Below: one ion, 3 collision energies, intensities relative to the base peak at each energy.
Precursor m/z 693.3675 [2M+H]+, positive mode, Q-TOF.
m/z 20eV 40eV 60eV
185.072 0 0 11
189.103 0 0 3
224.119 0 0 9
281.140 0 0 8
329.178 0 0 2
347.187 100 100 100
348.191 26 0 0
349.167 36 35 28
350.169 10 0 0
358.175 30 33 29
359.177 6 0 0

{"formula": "C21H22N4O", "smiles": "Cc1ccncc1C1CCN(C(=O)c2ccc(-n3cccn3)c(C)c2)C1"}
